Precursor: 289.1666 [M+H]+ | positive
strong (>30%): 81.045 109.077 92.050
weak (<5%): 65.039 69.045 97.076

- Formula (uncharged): C15H20N4O2
- Main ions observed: 109.077 C6H9N2+; 92.050 C6H6N+; 81.045 C4H5N2+
- What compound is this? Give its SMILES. c1cncc(CN(CCC(=O)O)Cc2nccn2CC)c1
- Name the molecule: 3-{[(1-ethyl-1H-imidazol-2-yl)methyl][(pyridin-3-yl)methyl]amino}propanoic acid
- Instrument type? Bruker timsTOF Pro 2
- Energy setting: 60 eV
